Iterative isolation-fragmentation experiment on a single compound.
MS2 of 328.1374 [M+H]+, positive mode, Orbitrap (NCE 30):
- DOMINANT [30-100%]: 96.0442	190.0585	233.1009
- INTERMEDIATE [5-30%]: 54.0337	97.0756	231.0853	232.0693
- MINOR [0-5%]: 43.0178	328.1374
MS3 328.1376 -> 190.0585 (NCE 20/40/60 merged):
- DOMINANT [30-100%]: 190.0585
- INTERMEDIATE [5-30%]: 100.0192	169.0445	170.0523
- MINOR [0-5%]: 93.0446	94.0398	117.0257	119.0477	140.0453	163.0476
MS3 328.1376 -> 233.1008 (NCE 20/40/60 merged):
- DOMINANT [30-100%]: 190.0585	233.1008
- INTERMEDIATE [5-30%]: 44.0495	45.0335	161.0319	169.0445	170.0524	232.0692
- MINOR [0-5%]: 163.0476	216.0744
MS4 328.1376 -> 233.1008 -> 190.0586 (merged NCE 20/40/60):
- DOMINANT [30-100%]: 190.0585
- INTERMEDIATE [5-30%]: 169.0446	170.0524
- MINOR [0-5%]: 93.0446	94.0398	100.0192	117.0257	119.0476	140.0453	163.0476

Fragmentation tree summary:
C14H17F3N5O+ -(C7H10N2O)-> C7H7F3N3+
C14H17F3N5O+ -(C5H5NO)-> C9H12F3N4+ -(C2H5N)-> C7H7F3N3+
Formula: C14H16F3N5O
Smiles: Cc1oncc1CN1CCN(c2nccc(C(F)(F)F)n2)CC1
